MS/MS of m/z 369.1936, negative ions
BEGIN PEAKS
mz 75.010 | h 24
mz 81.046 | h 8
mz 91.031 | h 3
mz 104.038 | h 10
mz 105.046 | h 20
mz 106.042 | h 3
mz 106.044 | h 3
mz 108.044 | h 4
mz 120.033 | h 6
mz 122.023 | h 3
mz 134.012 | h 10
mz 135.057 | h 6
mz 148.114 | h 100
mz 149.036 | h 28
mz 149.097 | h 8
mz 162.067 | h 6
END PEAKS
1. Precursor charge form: [M-H]-
2. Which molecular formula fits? C20H26N4O3
3. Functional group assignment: amide, lactam, benzene ring, morpholine, pyrazole
4. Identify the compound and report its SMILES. CCc1ccc(CC)c(NC(=O)C2OCC(=O)N(C)C2c2cnn(C)c2)c1
5. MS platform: Bruker timsTOF Pro 2
6. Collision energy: 60 eV
7. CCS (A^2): 196.2
